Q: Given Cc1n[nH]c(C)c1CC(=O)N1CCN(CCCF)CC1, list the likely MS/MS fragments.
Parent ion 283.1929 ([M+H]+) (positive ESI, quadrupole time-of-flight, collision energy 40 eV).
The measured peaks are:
68.0499: 3 "C4H6N+"; 87.0925: 2 "C4H11N2+"; 104.0875: 18 "C5H11FN+"; 109.0767: 100; 132.0829: 2; 137.0723: 3 "C7H9N2O+"; 145.1147: 4 "C7H14FN2+"; 147.1300: 39 "C7H16FN2+"
